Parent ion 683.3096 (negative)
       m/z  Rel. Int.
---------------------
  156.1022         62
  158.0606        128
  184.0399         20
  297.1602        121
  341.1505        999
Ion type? [2M-H]-
What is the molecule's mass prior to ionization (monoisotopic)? 342.1580
Write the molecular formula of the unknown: C19H22N2O4
Can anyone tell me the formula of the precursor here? C38H43N4O8-
Label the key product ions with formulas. 341.1505 C19H21N2O4-; 297.1602 C18H21N2O2-; 158.0606 C10H8NO-
functional_groups: carboxylic acid; amide; benzene ring; pyridine; pyrrolidine
What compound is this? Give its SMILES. CC(C)C1(C(=O)O)CCN(C(=O)Cn2ccc(=O)c3ccccc32)C1
Which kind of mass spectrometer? Bruker timsTOF Pro 2
CE: 20/40/60 eV combined
CCS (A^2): 259.2
